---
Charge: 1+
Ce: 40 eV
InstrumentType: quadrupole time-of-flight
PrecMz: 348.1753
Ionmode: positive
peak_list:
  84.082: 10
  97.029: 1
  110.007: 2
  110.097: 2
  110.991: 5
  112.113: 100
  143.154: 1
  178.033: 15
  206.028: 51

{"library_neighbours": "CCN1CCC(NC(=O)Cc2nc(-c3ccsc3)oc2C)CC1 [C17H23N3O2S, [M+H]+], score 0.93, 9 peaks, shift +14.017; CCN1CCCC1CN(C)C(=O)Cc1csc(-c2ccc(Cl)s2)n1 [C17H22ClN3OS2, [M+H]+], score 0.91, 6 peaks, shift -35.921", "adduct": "[M+H]+", "candidate_formulas": "C18H22F5N (+2.3 ppm), C14H25N3O7 (-3.5 ppm), C18H25N3O2S (+3.7 ppm), C19H26NO3P (+8.6 ppm); 47 CHNOPSFCl formulas within 10 ppm", "formula": "C18H25N3O2S", "diagnostic_ions": "84.082 = tetrahydropyridinium (piperidine type)", "smiles": "CCN1CCC(N(C)C(=O)Cc2nc(-c3ccsc3)oc2C)CC1", "name": "N-(1-ethylpiperidin-4-yl)-N-methyl-2-[5-methyl-2-(thiophen-3-yl)-1,3-oxazol-4-yl]acetamide"}
